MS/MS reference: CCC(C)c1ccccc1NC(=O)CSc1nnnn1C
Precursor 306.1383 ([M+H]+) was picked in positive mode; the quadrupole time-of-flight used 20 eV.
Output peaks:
124.0216	22
132.0445	5	C8H6NO+
132.0813	3	C9H10N+
134.0600	6	C8H8NO+
138.0374	13	C7H8NS+
146.0964	6	C10H12N+
147.1047	100	C10H13N+
148.0216	3	C8H6NS+
157.0182	57	C4H5N4OS+
158.0965	3	C11H12N+
159.0142	3
166.0326	86	C8H8NOS+
168.0292	6
172.1125	7	C12H14N+
180.0846	19	C10H14NS+
219.0954	3
222.0955	16	C12H16NOS+
250.0763	17	C10H12N5OS+
263.1212	3
306.1383	26	C14H20N5OS+
